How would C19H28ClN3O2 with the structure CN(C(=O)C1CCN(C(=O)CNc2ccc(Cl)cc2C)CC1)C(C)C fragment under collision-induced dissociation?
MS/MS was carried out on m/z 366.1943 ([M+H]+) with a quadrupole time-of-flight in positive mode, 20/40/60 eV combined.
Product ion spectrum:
74.0971 7
84.0812 10
91.0543 5
112.0759 33
125.0153 9
154.0421 100
185.1653 71
366.1948 62
Ion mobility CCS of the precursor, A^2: 187.7
